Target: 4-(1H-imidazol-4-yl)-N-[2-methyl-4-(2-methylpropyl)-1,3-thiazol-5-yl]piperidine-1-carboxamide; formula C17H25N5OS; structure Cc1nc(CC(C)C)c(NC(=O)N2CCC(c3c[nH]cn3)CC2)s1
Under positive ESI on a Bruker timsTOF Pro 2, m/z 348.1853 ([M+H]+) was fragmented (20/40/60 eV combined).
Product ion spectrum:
msms = [(95.061, 2, "C5H7N2+"), (125.017, 13, "C5H5N2S+"), (126.025, 9, "C5H6N2S+"), (135.092, 5, "C8H11N2+"), (150.104, 6, "C8H12N3+"), (152.119, 46, "C8H14N3+"), (154.020, 11), (197.075, 100, "C9H13N2OS+")]
Collision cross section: 190.3
